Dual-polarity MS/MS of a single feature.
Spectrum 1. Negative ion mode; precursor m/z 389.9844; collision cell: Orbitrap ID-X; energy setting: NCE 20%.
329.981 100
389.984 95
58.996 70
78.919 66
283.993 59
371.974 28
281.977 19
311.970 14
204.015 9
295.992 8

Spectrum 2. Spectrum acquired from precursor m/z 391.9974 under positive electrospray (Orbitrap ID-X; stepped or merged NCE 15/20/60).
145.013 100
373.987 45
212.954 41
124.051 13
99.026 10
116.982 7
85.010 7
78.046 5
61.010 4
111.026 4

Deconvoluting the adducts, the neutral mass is 390.9917 from 389.9844 as [M-H]-, 390.9901 from 391.9974 as [M+H]+.
Formula: C14H18BrNO3S2
Fragments: from the [M+H]+ precursor, 212.954 C8H6BrO2+, 145.013 C6H9S2+, 116.982 C4H5S2+, 99.026 C5H7S+, 85.010 C4H5S+
Smiles: COc1ccc(Br)c(C(=O)NCC2(O)CSCCSC2)c1
Name: 2-Bromo-N-[(6-hydroxy-1,4-dithiepan-6-yl)methyl]-5-methoxybenzamide
